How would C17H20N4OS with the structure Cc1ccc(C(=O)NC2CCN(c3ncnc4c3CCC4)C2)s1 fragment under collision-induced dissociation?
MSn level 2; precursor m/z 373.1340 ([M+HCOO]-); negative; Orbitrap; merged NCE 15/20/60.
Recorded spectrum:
{"mz": [327.128,44.998,97.011,134.072,41.998], "RelativeIntensity": [100,51,42,3,2], "annotation": ["C17H19N4OS-","","C5H5S-","","CNO-"]}
